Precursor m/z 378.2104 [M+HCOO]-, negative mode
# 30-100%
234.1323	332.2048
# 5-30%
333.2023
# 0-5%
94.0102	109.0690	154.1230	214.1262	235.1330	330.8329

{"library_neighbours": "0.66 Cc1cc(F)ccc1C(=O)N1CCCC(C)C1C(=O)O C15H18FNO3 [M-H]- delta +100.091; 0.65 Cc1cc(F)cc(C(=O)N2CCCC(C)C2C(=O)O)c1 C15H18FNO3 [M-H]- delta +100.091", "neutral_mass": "333.2116", "formula": "C17H29F2NO3", "fragments": "332.2048 C17H28F2NO3-; 234.1323 C11H18F2NO2-", "smiles": "O=C(NC(CCO)C1CCCCC1)C(F)(F)C1(O)CCCCC1", "instrument": "Bruker timsTOF Pro 2", "collision_energy": "20/40/60 eV combined", "ccs": "188.7"}
